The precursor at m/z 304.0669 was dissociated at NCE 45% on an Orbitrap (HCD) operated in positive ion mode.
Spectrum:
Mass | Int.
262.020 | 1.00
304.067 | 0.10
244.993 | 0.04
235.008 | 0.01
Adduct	[M+H]+
Neutral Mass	303.0597
Precursor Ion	C15H15ClN3S+
Neutral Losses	C3H6 (propene) to 262.020
Formula	C15H14ClN3S
Smiles	CC(C)Nc1ncnc2cc(-c3ccc(Cl)cc3)sc12
Name	N-[6-(4-chlorophenyl)thieno[3,2-d]pyrimidin-4-yl]-N-isopropylamine
